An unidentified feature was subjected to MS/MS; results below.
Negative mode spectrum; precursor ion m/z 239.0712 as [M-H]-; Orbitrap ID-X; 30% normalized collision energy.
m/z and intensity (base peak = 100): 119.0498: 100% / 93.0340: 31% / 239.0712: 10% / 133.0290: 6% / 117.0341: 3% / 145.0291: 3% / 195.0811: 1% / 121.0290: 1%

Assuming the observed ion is [M-H]-, M is 239.0712 + 1.0073 = 240.0785 Da.
With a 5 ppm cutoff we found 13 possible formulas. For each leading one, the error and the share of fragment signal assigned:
C15H12O3 -0.7 ppm, 100%
C6H14FN4O3P -1.2 ppm, 100%
C9H13N4O2P +3.6 ppm, 99%
Equal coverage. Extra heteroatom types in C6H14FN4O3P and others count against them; C15H12O3 stands (-0.7 ppm, RDBE 10).
Identify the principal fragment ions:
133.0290 C8H5O2-, loss of C7H6O
119.0498 C8H7O-, loss of C7H4O2
117.0341 C8H5O-, loss of C7H6O2
93.0340 C6H5O-, loss of C9H6O2
Possible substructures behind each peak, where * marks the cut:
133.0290 *CC(=O)c1ccccc1O*
117.0341 *CC(=O)c1ccccc1*
93.0340 *Oc1ccccc1*
Spectrum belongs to 2-hydroxyflavanone (C15H12O3); structure given as O=C1CC(O)(c2ccccc2)Oc2ccccc21.
